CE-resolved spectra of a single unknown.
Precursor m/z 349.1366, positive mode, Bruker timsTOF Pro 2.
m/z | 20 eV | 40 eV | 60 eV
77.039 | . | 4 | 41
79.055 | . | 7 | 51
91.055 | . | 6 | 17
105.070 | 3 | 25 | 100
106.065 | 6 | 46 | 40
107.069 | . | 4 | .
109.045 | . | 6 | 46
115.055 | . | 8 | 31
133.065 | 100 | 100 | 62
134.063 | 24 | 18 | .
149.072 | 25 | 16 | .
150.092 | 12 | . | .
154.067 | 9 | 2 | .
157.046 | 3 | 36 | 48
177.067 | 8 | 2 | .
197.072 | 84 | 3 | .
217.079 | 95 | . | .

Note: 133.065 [C9H9O+] is the top peak at low CE, replaced by 105.070 [C8H9+] once the energy is high.
adduct: [M+H]+
fragments: 217.079 C9H11F2N2O2+, 197.072 C9H10FN2O2+, 157.046 C8H7F2O+, 150.092 C9H12NO+, 133.065 C9H9O+, 115.055 C9H7+, 109.045 C7H6F+, 106.065 C7H8N+
formula: C18H18F2N2O3
smiles: O=C(NCc1cccc(OC(F)F)c1)NC1c2ccccc2CC1O
name: 1-{[3-(difluoromethoxy)phenyl]methyl}-3-[(1S,2R)-2-hydroxy-2,3-dihydro-1H-inden-1-yl]urea
